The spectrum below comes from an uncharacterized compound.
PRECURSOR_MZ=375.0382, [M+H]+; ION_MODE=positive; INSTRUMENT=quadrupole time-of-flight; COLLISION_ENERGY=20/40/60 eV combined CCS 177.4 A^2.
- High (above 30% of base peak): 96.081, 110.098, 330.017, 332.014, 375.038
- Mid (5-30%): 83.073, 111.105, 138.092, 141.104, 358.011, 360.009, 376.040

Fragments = 358.011 C14H17BrNO3S+, 330.017 C13H17BrNO2S+, 141.104 C7H13N2O+, 138.092 C8H12NO+, 111.105 C7H13N+, 110.098 C7H12N+, 96.081 C6H10N+, 83.073 C5H9N+
Neutral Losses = H3N (ammonia) to 358.011; CH3NO (formamide (or NH3 + CO)) to 330.017
Formula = C14H19BrN2O3S
Smiles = C1CCN(CCS(=O)(=O)c2ccc(Br)cc2)CC1C(N)=O
